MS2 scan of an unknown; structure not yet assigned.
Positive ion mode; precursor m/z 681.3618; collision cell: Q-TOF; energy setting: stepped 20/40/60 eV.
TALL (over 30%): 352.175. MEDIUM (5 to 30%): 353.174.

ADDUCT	[2M+Na]+
NEUTRAL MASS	329.1852
PRECURSOR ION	C34H46N10NaO4+
FRAGMENTS	352.175 C17H23N5NaO2+
FORMULA	C17H23N5O2
RDBE	9
GROUPS	amide; alcohol; nitrile; piperidine
NAME	2-[1-(4-cyano-5,6-dimethylpyridazin-3-yl)piperidin-4-yl]-N-cyclopropyl-2-hydroxyacetamide
SMILES	Cc1nnc(N2CCC(C(O)C(=O)NC3CC3)CC2)c(C#N)c1C
